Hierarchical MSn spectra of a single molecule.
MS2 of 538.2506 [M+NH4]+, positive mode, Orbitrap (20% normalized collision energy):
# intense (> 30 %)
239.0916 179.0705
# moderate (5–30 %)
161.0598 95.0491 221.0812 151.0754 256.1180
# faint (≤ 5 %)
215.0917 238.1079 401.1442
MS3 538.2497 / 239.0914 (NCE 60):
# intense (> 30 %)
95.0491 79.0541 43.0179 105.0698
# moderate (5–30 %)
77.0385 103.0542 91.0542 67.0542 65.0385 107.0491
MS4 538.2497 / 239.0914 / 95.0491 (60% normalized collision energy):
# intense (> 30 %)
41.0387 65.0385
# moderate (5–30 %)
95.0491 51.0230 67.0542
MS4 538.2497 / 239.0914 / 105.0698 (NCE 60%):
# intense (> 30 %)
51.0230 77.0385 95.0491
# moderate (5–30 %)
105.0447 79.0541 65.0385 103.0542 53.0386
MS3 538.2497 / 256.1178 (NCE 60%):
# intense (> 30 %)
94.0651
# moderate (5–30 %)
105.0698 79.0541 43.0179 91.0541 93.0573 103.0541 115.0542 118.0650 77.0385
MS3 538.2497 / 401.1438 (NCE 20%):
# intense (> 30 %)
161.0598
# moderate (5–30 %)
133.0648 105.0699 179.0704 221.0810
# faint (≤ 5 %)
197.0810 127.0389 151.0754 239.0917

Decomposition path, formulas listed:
C23H40NO13+, minus C11H25NO8 gives C12H15O5+, minus C6H8O4 gives C6H7O+
C23H40NO13+, minus C11H25NO8 gives C12H15O5+, minus C4H6O5 gives C8H9+
C23H40NO13+, minus C5H15NO3 gives C18H25O10+
- Proposed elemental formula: C23H36O13
- Can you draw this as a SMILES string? CC(=O)OCC1(O)C(O)CC2C(COC3OC(CO)C(O)C(O)C3O)=COC(OC(=O)CC(C)C)C21
- Which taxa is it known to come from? Viburnum suspensum
